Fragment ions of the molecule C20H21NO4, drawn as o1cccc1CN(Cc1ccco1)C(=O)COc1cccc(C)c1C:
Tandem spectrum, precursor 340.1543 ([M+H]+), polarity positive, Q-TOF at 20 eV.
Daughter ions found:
<x>81.0336 122.0607 135.0812 149.0605 161.0604 163.0763 176.1076 192.1027 204.1027 272.1289 340.1558</x>
<ab>100.0 2.2 16.4 2.2 16.8 24.0 13.1 11.1 54.2 14.7 17.3</ab>
<label>"C5H5O+" "C7H8NO+" "C9H11O+" "C9H9O2+" "C10H9O2+" "C10H11O2+" "C11H14NO+" "C11H14NO2+" "C12H14NO2+" "C16H18NO3+" "C20H22NO4+"</label>
